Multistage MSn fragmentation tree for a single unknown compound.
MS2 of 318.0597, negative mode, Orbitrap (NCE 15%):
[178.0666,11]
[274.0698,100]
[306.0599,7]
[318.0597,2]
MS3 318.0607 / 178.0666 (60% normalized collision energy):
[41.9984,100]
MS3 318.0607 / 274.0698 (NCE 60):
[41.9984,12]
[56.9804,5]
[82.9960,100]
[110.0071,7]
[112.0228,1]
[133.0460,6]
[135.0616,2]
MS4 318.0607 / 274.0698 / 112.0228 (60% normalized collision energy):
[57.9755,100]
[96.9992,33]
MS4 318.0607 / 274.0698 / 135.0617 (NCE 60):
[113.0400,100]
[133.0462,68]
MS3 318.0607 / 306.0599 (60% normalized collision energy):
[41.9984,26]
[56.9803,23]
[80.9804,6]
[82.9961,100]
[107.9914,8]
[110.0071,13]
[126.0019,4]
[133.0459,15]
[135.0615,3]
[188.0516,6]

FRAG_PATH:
C16H13FNO3S-, minus CO2 gives C15H13FNOS-, minus C10H7FO gives C5H6NS-
C16H13FNO3S-, minus CO2 gives C15H13FNOS-, minus C6H5NOS gives C9H8F-
C16H13FNO3S-, minus C gives C15H13FNO3S-
{"adduct": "[M-H]-", "formula": "C16H14FNO3S", "smiles": "O=C(O)c1ccc(CNC(=O)C2CC2c2ccc(F)cc2)s1"}
